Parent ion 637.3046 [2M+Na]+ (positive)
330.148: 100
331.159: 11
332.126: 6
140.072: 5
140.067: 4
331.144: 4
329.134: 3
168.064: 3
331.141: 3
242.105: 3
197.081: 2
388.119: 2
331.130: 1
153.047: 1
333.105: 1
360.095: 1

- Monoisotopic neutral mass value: 307.1584
- Give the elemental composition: C17H22FNO3
- Does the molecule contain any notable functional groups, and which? amide, alcohol, benzene ring, morpholine, aryl fluoride
- What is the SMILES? O=C(Cc1ccc(F)cc1)N1CCOCC1C1CCCC1O
- Instrument: Bruker timsTOF Pro 2
- Which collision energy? 60 eV
- CCS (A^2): 241.6
